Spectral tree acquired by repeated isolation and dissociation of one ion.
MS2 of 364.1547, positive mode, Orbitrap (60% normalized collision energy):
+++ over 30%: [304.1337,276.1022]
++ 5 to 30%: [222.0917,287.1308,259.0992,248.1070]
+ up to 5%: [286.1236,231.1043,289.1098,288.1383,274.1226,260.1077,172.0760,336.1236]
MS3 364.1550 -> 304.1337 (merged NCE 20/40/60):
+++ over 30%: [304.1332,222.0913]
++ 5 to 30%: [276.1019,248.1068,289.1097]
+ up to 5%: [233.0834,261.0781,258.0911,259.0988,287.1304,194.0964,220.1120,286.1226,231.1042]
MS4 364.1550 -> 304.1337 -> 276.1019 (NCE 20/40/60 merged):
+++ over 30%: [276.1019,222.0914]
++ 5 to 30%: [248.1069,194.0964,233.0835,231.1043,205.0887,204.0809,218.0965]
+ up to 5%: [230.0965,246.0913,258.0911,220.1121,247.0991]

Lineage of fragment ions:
C22H22NO4+ -(C2H4O2)-> C20H18NO2+ -(C2H4)-> C18H14NO2+
Ion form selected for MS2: [M+H]+
Molecular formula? C22H21NO4
Which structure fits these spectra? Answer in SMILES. COC(=O)C(O)c1c(C)nc2ccccc2c1-c1ccc2c(c1)CCCO2
